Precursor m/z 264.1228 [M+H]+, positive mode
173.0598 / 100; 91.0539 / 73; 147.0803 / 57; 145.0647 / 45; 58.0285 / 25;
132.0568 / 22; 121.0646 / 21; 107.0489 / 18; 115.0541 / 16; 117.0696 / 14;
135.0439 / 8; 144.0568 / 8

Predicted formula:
C14H17NO4
MS2 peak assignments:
173.0598 C11H9O2+; 147.0803 C10H11O+; 91.0539 C7H7+
Any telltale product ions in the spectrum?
91.0539 = benzyl/tropylium
Structure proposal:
COc1ccc(C2C(C(=O)O)CCC(=O)N2C)cc1
MS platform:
Orbitrap ID-X
Which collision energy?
NCE 60
